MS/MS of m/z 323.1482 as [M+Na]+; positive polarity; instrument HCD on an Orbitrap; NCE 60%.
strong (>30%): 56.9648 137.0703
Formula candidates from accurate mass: C8H22ClFN8O (+0.2 ppm), C16H20N4O2 (+1.2 ppm), C12H25FO7 (+1.8 ppm), C11H21ClN8 (+4.0 ppm); 13 CHNOPSFCl formulas within 5 ppm
Formula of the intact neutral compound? C16H20N4O2
Hydrogen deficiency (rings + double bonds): 9
